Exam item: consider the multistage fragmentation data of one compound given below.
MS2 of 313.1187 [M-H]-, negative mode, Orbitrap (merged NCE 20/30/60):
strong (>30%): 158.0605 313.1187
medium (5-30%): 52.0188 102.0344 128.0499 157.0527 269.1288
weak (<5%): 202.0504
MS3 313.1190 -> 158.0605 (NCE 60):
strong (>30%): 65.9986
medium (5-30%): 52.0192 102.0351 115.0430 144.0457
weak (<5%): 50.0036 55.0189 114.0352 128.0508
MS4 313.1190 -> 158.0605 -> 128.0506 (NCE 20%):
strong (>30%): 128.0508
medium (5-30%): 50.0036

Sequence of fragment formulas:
C17H17N2O4- -(C7H9NO3)-> C10H8NO- -(CH2O)-> C9H6N-
1. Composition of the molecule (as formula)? C17H18N2O4
2. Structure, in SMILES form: Cn1c(C(=O)N2CCCC(C(=O)O)C2)cc(=O)c2ccccc21
